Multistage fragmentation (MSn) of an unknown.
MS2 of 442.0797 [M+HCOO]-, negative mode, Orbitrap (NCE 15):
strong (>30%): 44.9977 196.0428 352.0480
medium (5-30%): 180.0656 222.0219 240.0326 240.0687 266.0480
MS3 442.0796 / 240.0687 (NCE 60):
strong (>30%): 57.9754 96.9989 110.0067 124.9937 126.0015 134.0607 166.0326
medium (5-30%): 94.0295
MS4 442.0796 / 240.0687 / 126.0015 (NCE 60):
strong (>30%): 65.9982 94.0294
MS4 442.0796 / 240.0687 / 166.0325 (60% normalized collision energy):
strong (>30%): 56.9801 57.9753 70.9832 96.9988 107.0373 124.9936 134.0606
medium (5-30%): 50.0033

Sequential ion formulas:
C18H20NO10S-, minus C7H6O7 gives C11H14NO3S-, minus C6H10O2 gives C5H4NOS-
C18H20NO10S-, minus C7H6O7 gives C11H14NO3S-, minus C3H6O2 gives C8H8NOS-
Identify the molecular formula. C17H19NO8S. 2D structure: C1(C2=C(C(=O)OCc3oc(=O)oc3C)N3C(=O)C(C(C)O)C3S2)CCCO1. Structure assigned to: Faropenem daloxate.
